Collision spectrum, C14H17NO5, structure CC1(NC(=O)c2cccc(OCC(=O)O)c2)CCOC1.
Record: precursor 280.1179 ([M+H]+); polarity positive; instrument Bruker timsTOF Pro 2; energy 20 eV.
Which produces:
Product m/z	rel_int
280.1184	100
196.0613	12
179.0347	99
150.0556	5
85.0651	4
CCS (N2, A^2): 164.7
